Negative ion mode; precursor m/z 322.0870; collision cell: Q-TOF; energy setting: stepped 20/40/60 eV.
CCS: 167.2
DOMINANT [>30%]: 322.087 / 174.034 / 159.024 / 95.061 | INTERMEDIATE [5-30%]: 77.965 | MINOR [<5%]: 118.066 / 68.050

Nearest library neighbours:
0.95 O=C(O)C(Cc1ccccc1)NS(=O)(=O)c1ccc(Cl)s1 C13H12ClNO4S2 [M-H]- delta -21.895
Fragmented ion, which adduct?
[M-H]-
What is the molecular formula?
C14H17N3O4S
Can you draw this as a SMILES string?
Cc1cnn(C)c1S(=O)(=O)NC(Cc1ccccc1)C(=O)O
Record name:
(2R)-2-(1,4-dimethyl-1H-pyrazole-5-sulfonamido)-3-phenylpropanoic acid
